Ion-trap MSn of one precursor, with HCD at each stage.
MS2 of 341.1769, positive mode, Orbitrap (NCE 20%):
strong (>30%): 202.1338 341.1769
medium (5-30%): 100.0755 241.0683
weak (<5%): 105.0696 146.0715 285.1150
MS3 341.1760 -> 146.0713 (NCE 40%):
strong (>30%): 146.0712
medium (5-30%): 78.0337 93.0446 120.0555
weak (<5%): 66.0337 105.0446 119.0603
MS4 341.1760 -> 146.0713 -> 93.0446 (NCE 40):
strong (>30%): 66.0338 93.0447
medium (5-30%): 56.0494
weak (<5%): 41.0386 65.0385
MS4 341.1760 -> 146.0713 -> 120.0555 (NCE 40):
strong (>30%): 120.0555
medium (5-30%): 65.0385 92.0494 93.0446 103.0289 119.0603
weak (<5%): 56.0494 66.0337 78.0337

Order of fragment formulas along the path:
C19H22FN4O+ -(C11H14FNO)-> C8H8N3+ -(C3H3N)-> C5H5N2+
C19H22FN4O+ -(C11H14FNO)-> C8H8N3+ -(C2H2)-> C6H6N3+
1. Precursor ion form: [M+H]+
2. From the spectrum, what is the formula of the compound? C19H21FN4O
3. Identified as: 2-FLUORO-N-{2-[3-(2-METHYLPROPYL)-3H-IMIDAZO[4,5-B]PYRIDIN-2-YL]ETHYL}BENZAMIDE
4. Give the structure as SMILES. CC(C)Cn1c(CCNC(=O)c2ccccc2F)nc2cccnc21
